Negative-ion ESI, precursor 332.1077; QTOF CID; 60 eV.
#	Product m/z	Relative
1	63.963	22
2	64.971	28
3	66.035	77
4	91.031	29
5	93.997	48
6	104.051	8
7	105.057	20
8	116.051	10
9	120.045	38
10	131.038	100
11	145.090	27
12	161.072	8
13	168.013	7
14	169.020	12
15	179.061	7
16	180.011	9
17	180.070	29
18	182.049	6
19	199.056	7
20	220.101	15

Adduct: [M-H]-
Formula: C16H19N3O3S
Smiles: CNS(=O)(=O)c1ccc(C)c(NC(=O)c2cccn2C2CC2)c1
